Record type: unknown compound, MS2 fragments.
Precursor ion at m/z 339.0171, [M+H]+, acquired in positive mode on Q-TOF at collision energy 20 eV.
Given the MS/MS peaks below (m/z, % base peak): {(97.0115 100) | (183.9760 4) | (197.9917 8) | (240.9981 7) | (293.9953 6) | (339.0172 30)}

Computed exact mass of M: 338.0088. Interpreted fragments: 293.9953 C13H13BrNS+, 240.9981 C9H10BrN2O+, 197.9917 C8H9BrN+, 183.9760 C7H7BrN+, 97.0115 C5H5S+. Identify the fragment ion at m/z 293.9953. C13H13BrNS+. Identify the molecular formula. C14H15BrN2OS. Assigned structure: CN(Cc1ccsc1)C(C(N)=O)c1cccc(Br)c1.
